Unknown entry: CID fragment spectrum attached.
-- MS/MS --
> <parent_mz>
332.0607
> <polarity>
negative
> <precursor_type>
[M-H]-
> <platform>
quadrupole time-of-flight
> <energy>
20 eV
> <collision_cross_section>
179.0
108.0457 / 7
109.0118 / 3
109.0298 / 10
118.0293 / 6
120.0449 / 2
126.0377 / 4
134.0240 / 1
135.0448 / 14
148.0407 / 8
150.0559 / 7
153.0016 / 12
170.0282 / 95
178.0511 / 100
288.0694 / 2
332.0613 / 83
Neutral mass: 333.0671
Parent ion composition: C16H14NO5S-
For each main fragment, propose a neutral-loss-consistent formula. 178.0511 C9H8NO3-; 170.0282 C7H8NO2S-; 135.0448 C8H7O2-
Any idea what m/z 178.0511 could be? C9H8NO3-
Which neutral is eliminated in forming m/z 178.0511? C7H6O2S
Candidate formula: C16H15NO5S
What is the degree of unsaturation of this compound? 10
Annotated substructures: carboxylic acid; amide; benzene ring; thiophene
Structure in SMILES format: O=C(O)CC(NC(=O)C1COc2ccccc2O1)c1cccs1
